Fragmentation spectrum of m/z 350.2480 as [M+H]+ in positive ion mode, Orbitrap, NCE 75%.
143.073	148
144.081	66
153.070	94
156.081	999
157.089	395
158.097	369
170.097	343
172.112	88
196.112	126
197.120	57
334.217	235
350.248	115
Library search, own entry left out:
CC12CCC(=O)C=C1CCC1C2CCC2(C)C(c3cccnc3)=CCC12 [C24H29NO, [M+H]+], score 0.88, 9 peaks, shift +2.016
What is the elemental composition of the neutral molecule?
C24H31NO
Identify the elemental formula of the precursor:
C24H32NO+
Top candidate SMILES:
CC12CCC(O)CC1=CCC1C2CCC2(C)C(c3cccnc3)=CCC12
What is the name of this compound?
Abiraterone
